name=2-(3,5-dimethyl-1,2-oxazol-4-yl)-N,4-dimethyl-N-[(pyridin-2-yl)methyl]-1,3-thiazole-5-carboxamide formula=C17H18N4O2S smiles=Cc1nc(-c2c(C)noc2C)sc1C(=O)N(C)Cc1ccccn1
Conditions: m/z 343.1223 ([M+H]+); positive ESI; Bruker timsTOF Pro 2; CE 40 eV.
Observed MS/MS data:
BIG PEAKS, over 30%: 193.043 [C9H9N2OS+] / 221.038 [C10H9N2O2S+]
MID-SIZE PEAKS, 5 to 30%: 107.061 [C6H7N2+] / 151.033 [C7H7N2S+] / 152.024 / 179.028 [C8H7N2OS+]
SMALL PEAKS, up to 5%: 92.050 [C6H6N+] / 110.991 [C5H3OS+]
